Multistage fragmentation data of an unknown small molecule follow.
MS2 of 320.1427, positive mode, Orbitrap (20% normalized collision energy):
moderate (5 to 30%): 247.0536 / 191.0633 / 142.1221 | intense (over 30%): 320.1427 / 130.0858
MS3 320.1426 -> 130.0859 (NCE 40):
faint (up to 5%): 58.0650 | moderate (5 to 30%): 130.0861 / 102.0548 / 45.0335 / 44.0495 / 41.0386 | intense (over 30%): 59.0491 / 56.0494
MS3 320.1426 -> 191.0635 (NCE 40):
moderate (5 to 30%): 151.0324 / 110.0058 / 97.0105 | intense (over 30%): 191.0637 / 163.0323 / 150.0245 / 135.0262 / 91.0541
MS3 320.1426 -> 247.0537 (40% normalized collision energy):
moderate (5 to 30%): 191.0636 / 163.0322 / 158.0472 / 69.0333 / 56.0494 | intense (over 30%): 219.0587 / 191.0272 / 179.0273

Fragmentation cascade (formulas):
C16H22N3O2S+ -(C10H10N2S)-> C6H12NO2+
C16H22N3O2S+ -(C6H11NO2)-> C10H11N2S+
C16H22N3O2S+ -(C4H11N)-> C12H11N2O2S+
Adduct	[M+H]+
Formula	C16H21N3O2S
Smiles	n1c(-c2cccs2)cc(C2CC2)n1CCNC(=O)COCC
